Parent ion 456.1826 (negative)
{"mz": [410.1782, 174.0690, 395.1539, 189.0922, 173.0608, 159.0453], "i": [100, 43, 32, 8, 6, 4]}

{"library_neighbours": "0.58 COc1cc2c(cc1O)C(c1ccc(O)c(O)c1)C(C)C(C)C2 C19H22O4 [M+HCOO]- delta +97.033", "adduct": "[M+HCOO]-", "neutral_mass": "411.1846", "candidate_formulas": "C24H26FNO4 (-0.5 ppm), C21H26N5O2P (+4.8 ppm), C20H30NO6P (+8.1 ppm); 103 CHNOPSFCl formulas within 10 ppm", "formula": "C24H26FNO4", "fragments": "410.1782 C24H25FNO4-; 189.0922 C12H13O2-; 174.0690 C11H10O2-; 173.0608 C11H9O2-; 159.0453 C10H7O2-", "smiles": "COc1ccc2c(c1)C1(CCO2)CC1C(=O)NC1(c2cccc(F)c2)CCOCC1", "instrument": "Bruker timsTOF Pro 2", "collision_energy": "stepped 20/40/60 eV", "ccs": "206.1"}
